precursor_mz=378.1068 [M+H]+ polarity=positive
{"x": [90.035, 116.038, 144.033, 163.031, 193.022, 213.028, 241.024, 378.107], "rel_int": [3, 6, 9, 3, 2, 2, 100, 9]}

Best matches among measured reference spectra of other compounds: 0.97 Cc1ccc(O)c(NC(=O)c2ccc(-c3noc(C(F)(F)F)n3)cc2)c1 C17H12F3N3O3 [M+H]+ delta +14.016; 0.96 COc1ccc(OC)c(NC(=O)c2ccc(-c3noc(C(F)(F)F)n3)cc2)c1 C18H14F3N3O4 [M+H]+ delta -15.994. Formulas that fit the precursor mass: C11H14F3N9OS (+0.3 ppm), C12H22ClF2N3O4S (+2.0 ppm), C18H14F3N3O3 (+2.1 ppm), C13H20F5N3S2 (-6.3 ppm), C13H21ClN5O4P (-6.5 ppm); 131 CHNOPSFCl formulas within 10 ppm. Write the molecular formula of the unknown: C18H14F3N3O3. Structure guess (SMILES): COc1cc(C)ccc1NC(=O)c1ccc(-c2noc(C(F)(F)F)n2)cc1. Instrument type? Bruker timsTOF Pro 2. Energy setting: stepped 20/40/60 eV. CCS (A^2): 189.8.
